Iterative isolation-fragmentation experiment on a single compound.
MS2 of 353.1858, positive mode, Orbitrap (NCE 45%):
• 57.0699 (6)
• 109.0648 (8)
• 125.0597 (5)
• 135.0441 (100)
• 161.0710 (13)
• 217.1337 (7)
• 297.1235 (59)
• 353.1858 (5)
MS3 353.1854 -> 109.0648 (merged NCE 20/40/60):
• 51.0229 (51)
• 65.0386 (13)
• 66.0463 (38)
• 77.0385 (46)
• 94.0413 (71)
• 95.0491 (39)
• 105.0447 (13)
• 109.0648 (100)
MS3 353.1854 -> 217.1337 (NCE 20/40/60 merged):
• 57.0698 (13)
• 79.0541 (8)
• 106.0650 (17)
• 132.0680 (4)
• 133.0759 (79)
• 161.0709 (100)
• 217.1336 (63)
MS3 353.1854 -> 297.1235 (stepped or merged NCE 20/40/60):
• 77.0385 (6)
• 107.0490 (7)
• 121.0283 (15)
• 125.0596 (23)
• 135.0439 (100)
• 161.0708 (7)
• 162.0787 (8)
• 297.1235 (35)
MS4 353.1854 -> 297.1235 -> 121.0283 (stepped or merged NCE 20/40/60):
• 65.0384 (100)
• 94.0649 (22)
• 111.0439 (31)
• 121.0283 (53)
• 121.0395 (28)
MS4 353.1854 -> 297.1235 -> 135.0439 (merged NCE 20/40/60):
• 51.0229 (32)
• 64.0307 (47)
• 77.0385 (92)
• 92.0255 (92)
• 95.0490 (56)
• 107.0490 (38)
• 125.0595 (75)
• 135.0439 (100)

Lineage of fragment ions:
C21H25N2O3+ -(C14H16N2O2)-> C7H9O+
C21H25N2O3+ -(C8H8O2)-> C13H17N2O+
C21H25N2O3+ -(C4H8)-> C17H17N2O3+ -(C10H12N2O)-> C7H5O2+
C21H25N2O3+ -(C4H8)-> C17H17N2O3+ -(C9H10N2O)-> C8H7O2+
What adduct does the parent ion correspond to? [M+H]+. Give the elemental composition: C21H24N2O3. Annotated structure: c1ccc(C(=O)Nc2ccc3c(c2)CCC(=O)N3CC(C)C)cc1OC.
